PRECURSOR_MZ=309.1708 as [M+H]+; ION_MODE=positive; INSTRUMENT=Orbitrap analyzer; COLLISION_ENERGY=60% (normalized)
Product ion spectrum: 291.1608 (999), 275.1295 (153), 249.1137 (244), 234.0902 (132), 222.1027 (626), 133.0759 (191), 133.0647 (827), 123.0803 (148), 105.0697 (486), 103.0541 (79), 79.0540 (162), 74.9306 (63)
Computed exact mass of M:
308.1637
State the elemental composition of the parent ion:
C18H21N4O+
Write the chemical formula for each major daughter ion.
291.1608 C18H19N4+, 275.1295 C17H15N4+, 249.1137 C15H13N4+, 133.0647 C9H9O+, 105.0697 C8H9+
Fragment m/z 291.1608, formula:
C18H19N4+
What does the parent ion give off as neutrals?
H2O (water) to 291.1608
Molecular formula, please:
C18H20N4O
Double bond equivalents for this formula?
11
Substructures:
amide; benzene ring; pyridine
What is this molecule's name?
3,4-DIMETHYL-N-[2-(PROPAN-2-YL)-[1,2,4]TRIAZOLO[1,5-A]PYRIDIN-8-YL]BENZAMIDE
Suggested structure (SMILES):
Cc1ccc(C(=O)Nc2cccn3nc(C(C)C)nc23)cc1C
